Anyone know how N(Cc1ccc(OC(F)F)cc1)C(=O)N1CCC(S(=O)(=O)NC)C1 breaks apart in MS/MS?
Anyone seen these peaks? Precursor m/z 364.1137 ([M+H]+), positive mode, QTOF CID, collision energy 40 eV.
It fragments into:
70.0653[44];
84.0800[7];
96.0429[3];
99.0554[3];
107.0492[79];
127.0885[4];
134.0274[13];
157.0464[100];
165.0699[50];
167.0626[4]
